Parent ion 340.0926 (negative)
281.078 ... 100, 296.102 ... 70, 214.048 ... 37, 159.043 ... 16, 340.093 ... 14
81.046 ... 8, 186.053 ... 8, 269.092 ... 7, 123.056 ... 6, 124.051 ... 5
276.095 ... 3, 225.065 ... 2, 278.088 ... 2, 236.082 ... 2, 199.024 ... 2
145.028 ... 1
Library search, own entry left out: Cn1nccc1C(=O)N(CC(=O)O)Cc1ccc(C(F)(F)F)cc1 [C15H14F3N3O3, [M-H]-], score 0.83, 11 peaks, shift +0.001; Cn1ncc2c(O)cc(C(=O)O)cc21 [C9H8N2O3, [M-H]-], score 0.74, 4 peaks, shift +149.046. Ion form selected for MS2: [M-H]-. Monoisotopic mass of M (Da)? 341.0987. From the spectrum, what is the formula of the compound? C15H14F3N3O3. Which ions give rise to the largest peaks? 296.102 C14H13F3N3O-; 214.048 C10H7F3NO-; 159.043 C8H6F3-. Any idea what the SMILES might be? CN(Cc1cccc(C(F)(F)F)c1)C(=O)c1c(C(=O)O)cnn1C. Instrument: Bruker timsTOF Pro 2. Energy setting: 20 eV. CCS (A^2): 177.6.
